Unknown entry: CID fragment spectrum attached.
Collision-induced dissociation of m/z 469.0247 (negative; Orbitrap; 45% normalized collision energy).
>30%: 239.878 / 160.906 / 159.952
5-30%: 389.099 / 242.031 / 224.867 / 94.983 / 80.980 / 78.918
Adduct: [M-H]-
Neutral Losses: BrH (hydrogen bromide) to 389.099
Formula: C19H23BrN2O3S2
Groups: amide, sulfonamide, benzene ring, piperidine, thiophene, aryl bromide
Smiles: Cc1ccccc1CNC(=O)C1(C)CCN(S(=O)(=O)c2ccc(Br)s2)CC1
Name: 1-[(5-BROMOTHIOPHEN-2-YL)SULFONYL]-4-METHYL-N-[(2-METHYLPHENYL)METHYL]PIPERIDINE-4-CARBOXAMIDE
